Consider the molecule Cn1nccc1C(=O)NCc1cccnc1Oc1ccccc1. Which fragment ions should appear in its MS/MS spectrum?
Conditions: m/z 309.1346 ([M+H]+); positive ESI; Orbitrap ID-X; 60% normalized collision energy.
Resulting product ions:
[184.075, 97] (C12H10NO+) | [183.068, 24] | [166.065, 16] (C12H8N+) | [156.080, 84] (C11H10N+) | [129.069, 100] | [128.062, 15] | [109.039, 29] (C5H5N2O+) | [96.044, 18] (C5H6NO+)
